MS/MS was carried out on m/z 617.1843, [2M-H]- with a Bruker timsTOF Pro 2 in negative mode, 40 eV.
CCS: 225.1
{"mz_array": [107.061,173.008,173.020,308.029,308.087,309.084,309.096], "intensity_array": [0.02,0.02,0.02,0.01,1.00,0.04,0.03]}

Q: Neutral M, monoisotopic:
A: 309.0947
Q: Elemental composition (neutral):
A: C14H16FN3O2S
Q: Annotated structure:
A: Cc1cc(S(=O)(=O)N2CCC(c3ncc[nH]3)C2)ccc1F
